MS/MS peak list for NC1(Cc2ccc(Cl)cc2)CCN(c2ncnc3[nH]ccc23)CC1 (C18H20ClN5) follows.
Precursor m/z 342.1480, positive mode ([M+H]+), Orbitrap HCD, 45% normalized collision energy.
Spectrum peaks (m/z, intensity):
125.0153 2
135.0666 3
147.0665 100
201.1137 9
325.1215 3
342.1479 8
